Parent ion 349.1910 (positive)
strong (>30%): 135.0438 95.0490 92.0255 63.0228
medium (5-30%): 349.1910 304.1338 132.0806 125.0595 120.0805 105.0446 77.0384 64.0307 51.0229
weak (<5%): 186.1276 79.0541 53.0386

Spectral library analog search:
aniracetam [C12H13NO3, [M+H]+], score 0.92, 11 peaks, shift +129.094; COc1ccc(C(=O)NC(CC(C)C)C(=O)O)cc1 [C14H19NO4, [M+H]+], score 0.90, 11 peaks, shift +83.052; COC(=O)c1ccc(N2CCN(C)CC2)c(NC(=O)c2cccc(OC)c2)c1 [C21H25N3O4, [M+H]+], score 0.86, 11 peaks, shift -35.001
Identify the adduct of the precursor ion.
[M+H]+
Formulas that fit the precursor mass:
C22H24N2O2 (-0.2 ppm), C13H26FN6O2P (-0.5 ppm), C10H27F2N6O3P (-3.8 ppm), C11H26F2N4O6 (+4.8 ppm); 21 CHNOPSFCl formulas within 5 ppm
Formula:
C22H24N2O2
Molecular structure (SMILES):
CCCn1cc2c3c(cccc31)CN(C(=O)c1ccc(OC)cc1)CC2
Instrument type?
Orbitrap ID-X, MSn scans merged into one pseudo-MS2
Collision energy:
NCE 20/30/40/60 merged
